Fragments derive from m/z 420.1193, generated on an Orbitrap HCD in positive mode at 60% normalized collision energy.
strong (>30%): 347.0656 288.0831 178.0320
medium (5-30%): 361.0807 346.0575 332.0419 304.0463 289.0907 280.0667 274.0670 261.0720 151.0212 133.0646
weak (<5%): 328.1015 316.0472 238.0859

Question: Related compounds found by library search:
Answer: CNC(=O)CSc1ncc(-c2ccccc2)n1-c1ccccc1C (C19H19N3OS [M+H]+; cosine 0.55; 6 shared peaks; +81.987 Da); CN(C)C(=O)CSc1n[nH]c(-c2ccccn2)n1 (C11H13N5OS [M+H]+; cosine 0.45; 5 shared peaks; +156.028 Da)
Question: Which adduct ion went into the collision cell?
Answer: [M+H]+
Question: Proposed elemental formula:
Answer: C20H19F2N3O3S
Question: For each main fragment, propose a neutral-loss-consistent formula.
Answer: 361.0807 C18H15F2N2O2S+, 347.0656 C17H13F2N2O2S+, 316.0472 C16H10F2N2OS+
Question: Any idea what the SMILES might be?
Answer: CNC(=O)CSc1ncc(-c2ccc(OC)cc2)n1-c1ccc(OC(F)F)cc1
